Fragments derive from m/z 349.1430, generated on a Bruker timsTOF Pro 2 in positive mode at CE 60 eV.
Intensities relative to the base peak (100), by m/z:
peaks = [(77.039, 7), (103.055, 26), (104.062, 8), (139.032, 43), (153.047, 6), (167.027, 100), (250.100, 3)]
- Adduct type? [M+H]+
- Write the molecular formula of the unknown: C17H21ClN4O2
- Assigned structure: Cc1cc(Cl)c(C(=O)N2CCCC2Cn2cc(CO)nn2)cc1C
